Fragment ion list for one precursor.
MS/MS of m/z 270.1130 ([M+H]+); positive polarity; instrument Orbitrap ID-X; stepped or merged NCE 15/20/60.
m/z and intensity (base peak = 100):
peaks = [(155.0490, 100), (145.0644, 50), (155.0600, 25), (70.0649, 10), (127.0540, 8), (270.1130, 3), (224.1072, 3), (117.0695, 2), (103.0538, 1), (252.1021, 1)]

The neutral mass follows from [M+H]+ as 270.1130 - 1.0073 = 269.1057 Da.
The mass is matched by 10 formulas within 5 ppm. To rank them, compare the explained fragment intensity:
C7H17FN5O3P +1.6 ppm, 87%
C16H15NO3 +2.0 ppm, 87%
C8H17ClFN5O2 +0.9 ppm, 83%
C8H19N3O5S +4.4 ppm, 61%
Coverage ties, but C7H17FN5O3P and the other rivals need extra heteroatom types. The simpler C16H15NO3 is right (+2.0 ppm; RDBE 10).
Taking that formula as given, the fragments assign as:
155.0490 C11H7O+, loss of C5H9NO2
127.0540 C10H7+, loss of C6H9NO3
70.0649 C4H8N+, loss of C12H8O3
Suggested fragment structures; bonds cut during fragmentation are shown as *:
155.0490 *C(=O)c1ccc2ccccc2c1
127.0540 *c1ccc2ccccc2c1
70.0649 *NC1(*)CCC1
Formula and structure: C16H15NO3; O=C(NC1(C(=O)O)CCC1)c1ccc2ccccc2c1
Some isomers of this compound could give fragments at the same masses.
